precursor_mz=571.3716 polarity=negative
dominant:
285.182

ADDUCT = [2M-H]-
NEUTRAL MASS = 286.1893
FORMULA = C14H26N2O4
INSTRUMENT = Bruker timsTOF Pro 2
COLLISION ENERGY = 20 eV
CCS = 241.8
